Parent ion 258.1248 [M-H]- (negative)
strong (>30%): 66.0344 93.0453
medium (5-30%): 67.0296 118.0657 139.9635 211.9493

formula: C14H17N3O2
fragments: 93.0453 C5H5N2-, 67.0296 C3H3N2-, 66.0344 C4H4N-
groups: carboxylic acid, tertiary amine, benzene ring, pyrazole
smiles: CN(CCn1cccn1)C(C(=O)O)c1ccccc1
instrument: Orbitrap ID-X
collision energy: stepped or merged NCE 15/20/60
